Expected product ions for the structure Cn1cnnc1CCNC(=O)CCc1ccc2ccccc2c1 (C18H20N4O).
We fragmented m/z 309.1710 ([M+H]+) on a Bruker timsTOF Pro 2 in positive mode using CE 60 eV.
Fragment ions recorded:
82.041 3
97.064 3
98.072 71
110.072 100
115.055 19
127.099 7
141.071 51
153.070 4
155.086 4
Collision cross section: 163.7
